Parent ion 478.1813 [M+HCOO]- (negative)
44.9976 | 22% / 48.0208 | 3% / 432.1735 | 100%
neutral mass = 433.1824
candidate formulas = C12H26F3N9O3S (-0.1 ppm), C25H27N3O2S (+1.6 ppm), C22H25F6NO (-2.2 ppm); 70 CHNOPSFCl formulas within 5 ppm
formula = C25H27N3O2S
fragments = 432.1735 C25H26N3O2S-
neutral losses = CH2O2 (formic acid from the adduct) to 432.1735
class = Diazinanes / Piperazines
smiles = O=c1ccc2ccc(OCCCCN3CCN(c4cccc5sccc45)CC3)cc2[nH]1
name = Brexpiprazole
instrument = Orbitrap ID-X
collision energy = 15% (normalized)
